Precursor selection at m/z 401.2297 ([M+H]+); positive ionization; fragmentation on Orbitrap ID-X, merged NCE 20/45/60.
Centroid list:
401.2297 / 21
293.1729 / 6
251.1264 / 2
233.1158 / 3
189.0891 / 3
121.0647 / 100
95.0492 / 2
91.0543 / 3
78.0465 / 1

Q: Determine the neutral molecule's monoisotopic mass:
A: 400.2223
Q: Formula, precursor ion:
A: C20H29N6O3+
Q: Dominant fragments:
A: 293.1729 C13H21N6O2+; 189.0891 C8H9N6+; 121.0647 C8H9O+
Q: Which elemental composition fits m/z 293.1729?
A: C13H21N6O2+
Q: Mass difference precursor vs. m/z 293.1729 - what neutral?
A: C7H8O
Q: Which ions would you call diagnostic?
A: 121.0647 = methoxybenzyl, 91.0543 = benzyl/tropylium
Q: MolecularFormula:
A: C20H28N6O3
Q: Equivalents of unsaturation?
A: 10
Q: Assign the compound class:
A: Organoheterocyclic compounds > Imidazopyrimidines > Purines and purine derivatives
Q: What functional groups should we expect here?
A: alcohol; methoxy; aniline nitrogen; benzene ring; imidazole; pyrimidine
Q: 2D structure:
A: COc1ccc(CNc2nc(N(CCO)CCO)nc3c2ncn3C(C)C)cc1
